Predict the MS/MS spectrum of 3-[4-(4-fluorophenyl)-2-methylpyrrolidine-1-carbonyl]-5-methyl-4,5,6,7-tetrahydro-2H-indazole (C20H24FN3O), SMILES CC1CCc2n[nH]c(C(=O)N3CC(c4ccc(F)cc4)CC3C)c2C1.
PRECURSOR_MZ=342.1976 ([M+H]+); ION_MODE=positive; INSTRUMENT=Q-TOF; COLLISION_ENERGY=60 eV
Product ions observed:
tall, 30-100% at m/z 163.0873 [C9H11N2O+].
medium, 5-30% at m/z 121.0401 [C6H5N2O+].
short, 0-5% at m/z 91.0543 [C7H7+], 79.0291 [C4H3N2+], 108.0810, 109.0451 [C7H6F+], 93.0574 [C6H7N+], 94.0653 [C6H8N+].
